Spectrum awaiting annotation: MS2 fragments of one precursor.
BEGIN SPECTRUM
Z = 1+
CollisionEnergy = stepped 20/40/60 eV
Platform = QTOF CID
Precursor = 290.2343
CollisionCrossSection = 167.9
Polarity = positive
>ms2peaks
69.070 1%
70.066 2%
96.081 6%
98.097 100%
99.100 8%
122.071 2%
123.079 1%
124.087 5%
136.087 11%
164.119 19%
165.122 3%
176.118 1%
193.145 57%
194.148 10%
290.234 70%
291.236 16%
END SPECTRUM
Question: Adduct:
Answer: [M+H]+
Question: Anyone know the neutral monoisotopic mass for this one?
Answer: 289.2266
Question: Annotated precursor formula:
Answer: C16H28N5+
Question: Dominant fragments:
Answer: 193.145 C10H17N4+; 164.119 C9H14N3+; 98.097 C6H12N+
Question: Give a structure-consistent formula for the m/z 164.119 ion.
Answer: C9H14N3+
Question: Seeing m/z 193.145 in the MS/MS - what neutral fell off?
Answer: C6H11N
Question: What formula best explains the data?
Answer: C16H27N5
Question: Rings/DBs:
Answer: 6
Question: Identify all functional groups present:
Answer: secondary amine; tertiary amine; piperidine
Question: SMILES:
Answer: C1CC(c2nnc3n2CCC3)CN(CC2CCNCC2)C1
